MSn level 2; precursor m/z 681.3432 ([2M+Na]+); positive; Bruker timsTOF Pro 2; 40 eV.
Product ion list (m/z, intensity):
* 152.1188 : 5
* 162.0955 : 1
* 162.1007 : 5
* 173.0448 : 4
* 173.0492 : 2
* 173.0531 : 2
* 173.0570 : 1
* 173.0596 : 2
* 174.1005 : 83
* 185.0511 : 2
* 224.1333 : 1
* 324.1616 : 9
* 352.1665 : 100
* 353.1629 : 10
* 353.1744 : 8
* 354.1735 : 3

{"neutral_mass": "329.1764", "formula": "C16H20FN7", "groups": "secondary amine; benzene ring; pyrazole; aryl fluoride", "smiles": "Cc1ccc(F)c(-n2nnnc2CNC(C)Cn2cc(C)cn2)c1"}
